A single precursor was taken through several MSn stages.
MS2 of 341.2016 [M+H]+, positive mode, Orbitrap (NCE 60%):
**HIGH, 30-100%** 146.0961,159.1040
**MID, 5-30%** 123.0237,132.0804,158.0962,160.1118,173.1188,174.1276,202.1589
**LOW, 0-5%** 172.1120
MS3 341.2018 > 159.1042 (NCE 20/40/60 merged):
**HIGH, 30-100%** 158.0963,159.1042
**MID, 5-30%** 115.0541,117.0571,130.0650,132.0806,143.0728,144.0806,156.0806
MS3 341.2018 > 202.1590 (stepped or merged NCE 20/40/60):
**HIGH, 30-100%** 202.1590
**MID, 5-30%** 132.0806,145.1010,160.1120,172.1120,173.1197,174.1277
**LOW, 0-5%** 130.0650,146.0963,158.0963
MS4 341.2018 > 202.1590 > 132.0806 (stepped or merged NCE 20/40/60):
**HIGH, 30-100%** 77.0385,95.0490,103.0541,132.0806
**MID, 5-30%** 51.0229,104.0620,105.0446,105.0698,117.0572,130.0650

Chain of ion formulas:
C21H26FN2O+ -(C10H13FNO)-> C11H13N+
C21H26FN2O+ -(C7H6FNO)-> C14H20N+ -(C5H10)-> C9H10N+
formula	C21H25FN2O
smiles	CCCN1CCCc2cc(CCNC(=O)c3ccccc3F)ccc21
